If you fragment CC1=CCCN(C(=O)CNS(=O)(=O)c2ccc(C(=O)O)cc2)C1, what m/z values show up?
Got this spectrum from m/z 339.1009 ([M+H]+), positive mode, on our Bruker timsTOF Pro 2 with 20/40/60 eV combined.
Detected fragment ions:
65.0395,10% (C5H5+)
79.0551,30% (C6H7+)
81.0706,90% (C6H9+)
93.0343,9% (C6H5O+)
98.0969,77% (C6H12N+)
121.0290,100% (C7H5O2+)
124.0760,15% (C7H10NO+)
149.0351,34%
184.9911,71% (C7H5O4S+)
214.0176,93% (C8H8NO4S+)
271.0390,33% (C10H11N2O5S+)
339.1019,79% (C15H19N2O5S+)
CCS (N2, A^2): 182.4
